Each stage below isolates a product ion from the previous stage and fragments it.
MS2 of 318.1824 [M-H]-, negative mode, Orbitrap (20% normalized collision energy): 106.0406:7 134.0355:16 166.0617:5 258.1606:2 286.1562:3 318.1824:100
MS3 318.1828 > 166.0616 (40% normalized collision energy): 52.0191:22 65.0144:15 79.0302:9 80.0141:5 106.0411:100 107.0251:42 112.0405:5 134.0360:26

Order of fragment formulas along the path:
C17H24N3O3- -(C10H16O)-> C7H8N3O2-
FORMULA	C17H25N3O3
SMILES	COC(=O)C1c2cn[nH]c2CN1C(=O)CCC1CCCCCC1
